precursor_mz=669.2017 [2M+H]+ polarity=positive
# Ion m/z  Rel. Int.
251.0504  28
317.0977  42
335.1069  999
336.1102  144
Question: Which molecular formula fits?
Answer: C16H18N2O4S
Question: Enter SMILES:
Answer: O=C(O)CCN(C(=O)c1cccc2scnc12)C1CCOCC1
Question: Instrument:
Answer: Bruker timsTOF Pro 2
Question: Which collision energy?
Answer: 20 eV
Question: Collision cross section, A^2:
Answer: 241.2
